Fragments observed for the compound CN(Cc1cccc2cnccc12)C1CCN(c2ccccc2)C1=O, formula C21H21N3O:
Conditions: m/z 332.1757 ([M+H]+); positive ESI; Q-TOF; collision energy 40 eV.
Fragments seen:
Intense (30-100%): m/z 144.0811
Moderate (5-30%): m/z 142.0654	143.0728
Faint (0-5%): m/z 115.0546	130.0653	157.0763	189.1029
Ion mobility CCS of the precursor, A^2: 184.6
